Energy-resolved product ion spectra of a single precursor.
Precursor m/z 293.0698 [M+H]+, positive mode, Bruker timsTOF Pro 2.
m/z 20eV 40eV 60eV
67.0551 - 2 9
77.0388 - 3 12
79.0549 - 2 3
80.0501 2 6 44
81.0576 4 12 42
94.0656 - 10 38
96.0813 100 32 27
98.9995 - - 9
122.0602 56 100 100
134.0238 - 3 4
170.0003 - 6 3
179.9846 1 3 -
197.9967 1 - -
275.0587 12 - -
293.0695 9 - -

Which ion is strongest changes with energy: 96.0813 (C6H10N+) at the low end, 122.0602 (C7H8NO+) at the high end.
Which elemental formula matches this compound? C14H13ClN2O3. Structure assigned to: 2-chloro-5-(1,5-dimethyl-1H-pyrrole-2-amido)benzoic acid. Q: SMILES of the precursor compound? c1(C(=O)O)cc(NC(=O)c2ccc(C)n2C)ccc1Cl.
